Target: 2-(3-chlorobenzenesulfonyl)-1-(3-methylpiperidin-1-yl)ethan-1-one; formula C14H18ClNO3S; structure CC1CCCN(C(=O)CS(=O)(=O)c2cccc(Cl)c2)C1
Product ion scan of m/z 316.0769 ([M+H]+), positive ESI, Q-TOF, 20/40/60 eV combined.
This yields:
x=70.0653 y=0.07 <C4H8N+>
x=75.0233 y=0.03 <C6H3+>
x=83.0858 y=0.03 <C6H11+>
x=84.0810 y=0.30 <C5H10N+>
x=98.0967 y=0.07 <C6H12N+>
x=100.1124 y=0.35 <C6H14N+>
x=111.0001 y=0.23 <C6H4Cl+>
x=112.0762 y=0.04 <C6H10NO+>
x=113.0837 y=0.04 <C6H11NO+>
x=126.0919 y=0.57 <C7H12NO+>
x=141.1153 y=0.10 <C8H15NO+>
x=156.1024 y=0.03
x=158.9670 y=0.07 <C6H4ClOS+>
x=174.9621 y=0.05 <C6H4ClO2S+>
x=316.0777 y=1.00 <C14H19ClNO3S+>
Ion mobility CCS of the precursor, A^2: 169.0
